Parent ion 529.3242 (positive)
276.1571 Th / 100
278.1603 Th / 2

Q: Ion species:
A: [2M+Na]+
Q: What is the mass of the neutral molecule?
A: 253.1678
Q: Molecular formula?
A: C14H23NO3
Q: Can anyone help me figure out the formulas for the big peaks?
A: 276.1571 C14H23NNaO3+
Q: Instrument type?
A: Bruker timsTOF Pro 2
Q: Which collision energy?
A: 20 eV
Q: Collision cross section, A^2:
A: 245.3
